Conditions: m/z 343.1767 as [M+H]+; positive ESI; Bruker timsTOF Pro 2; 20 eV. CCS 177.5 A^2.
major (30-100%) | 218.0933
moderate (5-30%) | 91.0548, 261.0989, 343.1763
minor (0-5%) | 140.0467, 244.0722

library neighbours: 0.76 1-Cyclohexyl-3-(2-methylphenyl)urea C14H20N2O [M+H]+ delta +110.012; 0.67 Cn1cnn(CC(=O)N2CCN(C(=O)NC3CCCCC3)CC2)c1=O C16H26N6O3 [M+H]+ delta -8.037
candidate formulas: C18H22N4O3 (+0.7 ppm), C18H30O2S2 (+2.0 ppm), C16H27N2O4P (-4.2 ppm), C14H30O7S (-5.3 ppm), C16H29F3S2 (+9.2 ppm); 49 CHNOPSFCl formulas within 10 ppm
formula: C18H22N4O3
fragments: 261.0989 C12H13N4O3+, 244.0722 C12H10N3O3+, 218.0933 C11H12N3O2+, 91.0548 C7H7+
diagnostic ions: 91.0548 = benzyl/tropylium
smiles: Nc1c(C(=O)N(Cc2ccccc2)C2CCCCC2)[nH]c(=O)[nH]c1=O
name: 5-amino-N-benzyl-N-cyclohexyl-2,6-dioxo-1,2,3,6-tetrahydropyrimidine-4-carboxamide
